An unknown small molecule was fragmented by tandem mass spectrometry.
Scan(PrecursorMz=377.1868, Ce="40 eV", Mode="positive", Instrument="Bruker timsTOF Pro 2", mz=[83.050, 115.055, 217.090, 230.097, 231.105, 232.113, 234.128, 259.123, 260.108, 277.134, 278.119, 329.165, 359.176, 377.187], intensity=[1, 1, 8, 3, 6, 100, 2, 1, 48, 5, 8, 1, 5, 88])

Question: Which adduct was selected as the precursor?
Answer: [M+H]+
Question: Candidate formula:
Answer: C23H24N2O3
Question: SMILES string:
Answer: Cc1nc2ccccc2c(-c2ccccc2)c1CC(=O)NC1CCOCC1O
